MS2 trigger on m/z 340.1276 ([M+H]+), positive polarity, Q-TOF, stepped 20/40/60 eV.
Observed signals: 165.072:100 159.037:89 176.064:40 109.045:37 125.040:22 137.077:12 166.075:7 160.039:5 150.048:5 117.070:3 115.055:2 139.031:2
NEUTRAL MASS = 339.1195
PRECURSOR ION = C16H17F3N3O2+
FORMULA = C16H16F3N3O2
SMILES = O=C(NC1CCCOc2cc(F)ccc21)c1ccn(CC(F)F)n1
